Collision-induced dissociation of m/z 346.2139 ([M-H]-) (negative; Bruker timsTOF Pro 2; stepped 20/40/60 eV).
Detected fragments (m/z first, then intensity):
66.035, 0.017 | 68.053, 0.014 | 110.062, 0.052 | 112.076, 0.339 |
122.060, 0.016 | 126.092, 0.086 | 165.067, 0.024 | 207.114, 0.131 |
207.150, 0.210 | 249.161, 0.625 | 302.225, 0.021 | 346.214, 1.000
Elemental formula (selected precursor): C19H28N3O3-
Interpret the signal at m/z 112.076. C6H10NO-
Neutral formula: C19H29N3O3
Sum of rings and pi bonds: 7
Which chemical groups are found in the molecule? amide, piperidine, pyrrolidine
What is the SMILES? C=C(C)C(C)(C)C(=O)N1CC2C(C1)C2NC(=O)CC(=O)NCC1CC1
